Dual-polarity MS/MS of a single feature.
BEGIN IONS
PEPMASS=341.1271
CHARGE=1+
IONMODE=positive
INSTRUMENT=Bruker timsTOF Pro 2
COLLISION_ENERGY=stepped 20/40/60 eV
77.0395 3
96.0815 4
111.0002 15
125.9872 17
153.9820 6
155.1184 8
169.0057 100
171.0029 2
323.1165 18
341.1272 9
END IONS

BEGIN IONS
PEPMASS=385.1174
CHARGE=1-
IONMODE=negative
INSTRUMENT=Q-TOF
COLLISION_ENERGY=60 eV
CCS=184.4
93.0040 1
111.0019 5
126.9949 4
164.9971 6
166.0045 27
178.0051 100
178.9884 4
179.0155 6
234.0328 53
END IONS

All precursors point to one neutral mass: 340.1198 from 341.1271 as [M+H]+, 340.1192 from 385.1174 as [M+HCOO]-.
Question: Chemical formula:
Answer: C16H21ClN2O4
Question: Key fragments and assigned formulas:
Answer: from the [M+H]+ precursor, 323.1165 C16H20ClN2O3+, 169.0057 C8H6ClO2+, 155.1184 C8H15N2O+, 125.9872 C6H3ClO+, 111.0002 C6H4Cl+
Question: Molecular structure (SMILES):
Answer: CNC(=O)CC1(O)CCCN(C(=O)c2cc(Cl)ccc2OC)C1
